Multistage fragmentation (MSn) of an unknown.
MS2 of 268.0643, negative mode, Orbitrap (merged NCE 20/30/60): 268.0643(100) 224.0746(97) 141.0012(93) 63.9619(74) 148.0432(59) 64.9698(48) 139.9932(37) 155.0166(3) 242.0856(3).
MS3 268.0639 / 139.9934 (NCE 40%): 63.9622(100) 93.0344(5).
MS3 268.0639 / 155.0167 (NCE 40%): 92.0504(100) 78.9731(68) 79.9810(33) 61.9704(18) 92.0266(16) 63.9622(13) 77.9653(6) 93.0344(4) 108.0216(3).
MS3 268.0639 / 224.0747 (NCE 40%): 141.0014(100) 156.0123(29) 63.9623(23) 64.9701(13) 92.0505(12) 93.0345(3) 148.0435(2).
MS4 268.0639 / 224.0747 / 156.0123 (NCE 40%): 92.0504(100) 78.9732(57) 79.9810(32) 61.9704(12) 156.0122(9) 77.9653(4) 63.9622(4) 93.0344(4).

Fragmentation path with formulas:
C12H14NO4S-, minus C6H10NO2 gives C6H4O2S-
C12H14NO4S-, minus CO2 gives C11H14NO2S-, minus C5H8 gives C6H6NO2S-
Ion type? [M-H]-
Which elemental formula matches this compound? C12H15NO4S
Inferred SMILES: N1(S(=O)(=O)c2ccc(C(=O)O)cc2)CCCCC1
